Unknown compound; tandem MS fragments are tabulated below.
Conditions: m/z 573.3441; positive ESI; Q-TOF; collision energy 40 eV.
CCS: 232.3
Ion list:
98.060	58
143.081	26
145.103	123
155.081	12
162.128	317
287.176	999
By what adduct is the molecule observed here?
[2M+H]+
What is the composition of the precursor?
C34H45N4O4+
Annotate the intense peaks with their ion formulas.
287.176 C17H23N2O2+, 162.128 C11H16N+, 145.103 C11H13+, 98.060 C5H8NO+
What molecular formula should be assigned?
C17H22N2O2
What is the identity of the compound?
(6R)-6-[2-(4-methylphenyl)pyrrolidine-1-carbonyl]piperidin-2-one
Structure, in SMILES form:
Cc1ccc(C2CCCN2C(=O)C2CCCC(=O)N2)cc1
